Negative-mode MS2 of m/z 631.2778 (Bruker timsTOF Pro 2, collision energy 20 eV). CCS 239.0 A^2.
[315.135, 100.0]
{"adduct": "[2M-H]-", "neutral_mass": "316.1423", "formula": "C17H20N2O4", "fragments": "315.135 C17H19N2O4-"}
